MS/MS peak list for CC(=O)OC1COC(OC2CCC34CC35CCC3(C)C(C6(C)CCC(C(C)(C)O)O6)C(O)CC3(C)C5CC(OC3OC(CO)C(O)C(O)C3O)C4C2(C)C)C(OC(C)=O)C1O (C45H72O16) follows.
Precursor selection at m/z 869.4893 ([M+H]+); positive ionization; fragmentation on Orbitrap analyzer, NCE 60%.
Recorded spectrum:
69.0333 20 C4H5O+
71.0489 11 C4H7O+
85.0645 7 C5H9O+
97.0282 100 C5H5O2+
107.0853 8 C8H11+
125.0958 7 C8H13O+
139.0389 3 C7H7O3+
143.1067 3 C8H15O2+
